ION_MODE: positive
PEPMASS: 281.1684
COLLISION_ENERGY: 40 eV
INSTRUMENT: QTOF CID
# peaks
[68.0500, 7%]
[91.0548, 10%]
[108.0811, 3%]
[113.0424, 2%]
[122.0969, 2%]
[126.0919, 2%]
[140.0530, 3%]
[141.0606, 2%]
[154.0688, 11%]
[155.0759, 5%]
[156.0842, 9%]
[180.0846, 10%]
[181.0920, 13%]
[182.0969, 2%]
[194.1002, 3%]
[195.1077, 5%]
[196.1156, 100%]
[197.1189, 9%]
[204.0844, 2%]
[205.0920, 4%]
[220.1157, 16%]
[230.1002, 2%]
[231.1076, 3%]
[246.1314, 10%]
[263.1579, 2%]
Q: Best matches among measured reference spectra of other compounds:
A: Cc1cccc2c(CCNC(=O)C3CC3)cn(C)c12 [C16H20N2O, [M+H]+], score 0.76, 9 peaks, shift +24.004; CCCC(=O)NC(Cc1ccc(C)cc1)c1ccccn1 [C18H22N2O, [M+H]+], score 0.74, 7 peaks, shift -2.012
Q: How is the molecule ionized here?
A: [M+H]+
Q: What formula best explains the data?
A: C15H24N2OS
Q: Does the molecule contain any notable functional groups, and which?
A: alcohol; secondary amine; piperidine; pyrrolidine; thiazole
Q: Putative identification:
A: 3-[(4-tert-butyl-1,3-thiazol-2-yl)methyl]-8-azabicyclo[3.2.1]octan-3-ol
Q: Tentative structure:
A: CC(C)(C)c1csc(CC2(O)CC3CCC(C2)N3)n1
